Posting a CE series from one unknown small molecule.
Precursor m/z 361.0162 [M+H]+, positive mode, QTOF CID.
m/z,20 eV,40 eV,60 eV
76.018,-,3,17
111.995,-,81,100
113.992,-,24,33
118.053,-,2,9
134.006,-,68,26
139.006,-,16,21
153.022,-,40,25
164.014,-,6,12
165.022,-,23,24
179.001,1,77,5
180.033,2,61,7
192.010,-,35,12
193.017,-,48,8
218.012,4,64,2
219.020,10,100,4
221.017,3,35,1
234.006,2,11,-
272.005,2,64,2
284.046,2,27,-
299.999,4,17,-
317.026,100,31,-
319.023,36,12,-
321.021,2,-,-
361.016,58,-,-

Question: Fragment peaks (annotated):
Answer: 317.026 C14H10ClN4OS+, 193.017 C9H6ClN2O+, 179.001 C8H4ClN2O+, 165.022 C8H6ClN2+
Question: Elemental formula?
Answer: C15H9ClN4O3S
Question: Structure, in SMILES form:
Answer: O=c1oc(-c2cccs2)nn1Cc1cc(=O)n2cc(Cl)ccc2n1
Question: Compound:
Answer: 3-({7-chloro-4-oxo-4H-pyrido[1,2-a]pyrimidin-2-yl}methyl)-5-(thiophen-2-yl)-2,3-dihydro-1,3,4-oxadiazol-2-one
